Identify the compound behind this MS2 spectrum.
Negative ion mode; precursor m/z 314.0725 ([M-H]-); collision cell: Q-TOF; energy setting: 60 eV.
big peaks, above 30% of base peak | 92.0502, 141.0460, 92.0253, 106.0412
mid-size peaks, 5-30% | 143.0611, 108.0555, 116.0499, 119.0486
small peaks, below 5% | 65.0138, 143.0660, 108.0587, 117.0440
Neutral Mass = 315.0790
Precursor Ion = C14H12N5O2S-
Fragments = 141.0460 C9H5N2-; 106.0412 C5H4N3-; 92.0253 C4H2N3-
Formula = C14H13N5O2S
Rdbe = 11
Groups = aniline nitrogen; sulfonamide; benzene ring; pyrazole; pyrimidine
Smiles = c1(C)ccnc(NS(=O)(=O)c2cnn(-c3ccccc3)c2)n1
